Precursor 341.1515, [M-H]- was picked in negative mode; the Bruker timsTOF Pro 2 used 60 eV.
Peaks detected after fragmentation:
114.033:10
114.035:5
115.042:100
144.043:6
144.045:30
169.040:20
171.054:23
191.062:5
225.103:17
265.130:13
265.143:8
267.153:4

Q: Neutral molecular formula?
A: C19H22N2O4
Q: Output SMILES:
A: c1c[nH]c2ccc(C(=O)N3CCC(C4OCCC4C(=O)O)CC3)cc12
